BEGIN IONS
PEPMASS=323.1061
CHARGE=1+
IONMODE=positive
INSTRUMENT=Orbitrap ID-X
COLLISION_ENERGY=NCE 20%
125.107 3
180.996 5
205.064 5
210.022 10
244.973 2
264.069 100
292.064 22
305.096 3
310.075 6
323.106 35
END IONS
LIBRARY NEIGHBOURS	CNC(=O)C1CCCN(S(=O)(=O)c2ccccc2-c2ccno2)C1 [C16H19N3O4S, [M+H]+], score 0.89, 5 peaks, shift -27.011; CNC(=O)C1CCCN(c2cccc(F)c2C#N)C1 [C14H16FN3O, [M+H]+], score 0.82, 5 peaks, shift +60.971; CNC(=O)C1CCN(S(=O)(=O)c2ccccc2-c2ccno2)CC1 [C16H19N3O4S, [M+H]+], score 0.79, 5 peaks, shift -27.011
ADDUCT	[M+H]+
CANDIDATE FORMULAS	C15H18N2O4S (+0.3 ppm), C18H15ClN4 (+0.9 ppm), C10H16ClF5N4 (+1.4 ppm), C7H18Cl2F2N8 (-3.5 ppm), C9H21Cl2FN4O3 (+4.2 ppm); 38 CHNOPSFCl formulas within 5 ppm
FORMULA	C15H18N2O4S
PRECURSOR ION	C15H19N2O4S+
GROUPS	amide, sulfonamide, benzene ring, piperidine, furan
SMILES	CNC(=O)C1CCCN(S(=O)(=O)c2cccc3ccoc23)C1
